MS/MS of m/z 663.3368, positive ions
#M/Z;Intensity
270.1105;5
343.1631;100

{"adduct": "[2M+Na]+", "formula": "C17H24N2O4", "smiles": "CNC(=O)CC1(O)CCCN(C(=O)c2ccc(C)c(OC)c2)C1", "instrument": "Bruker timsTOF Pro 2", "collision_energy": "20/40/60 eV combined", "ccs": "254.4"}
